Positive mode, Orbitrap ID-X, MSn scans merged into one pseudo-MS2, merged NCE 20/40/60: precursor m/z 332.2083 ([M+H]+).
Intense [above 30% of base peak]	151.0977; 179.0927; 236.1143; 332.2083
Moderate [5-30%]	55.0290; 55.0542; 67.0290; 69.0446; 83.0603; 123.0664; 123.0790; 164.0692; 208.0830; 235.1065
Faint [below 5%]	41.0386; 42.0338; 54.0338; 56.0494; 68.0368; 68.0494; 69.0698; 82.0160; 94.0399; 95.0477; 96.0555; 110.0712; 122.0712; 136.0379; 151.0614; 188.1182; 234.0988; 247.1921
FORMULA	C17H25N5O2
FRAGMENTS	236.1143 C10H14N5O2+; 208.0830 C8H10N5O2+; 179.0927 C8H11N4O+; 151.0977 C7H11N4+; 55.0542 C4H7+
SMILES	CC1CCC(N2CCCn3c2nc2c3c(=O)n(C)c(=O)n2C)CC1
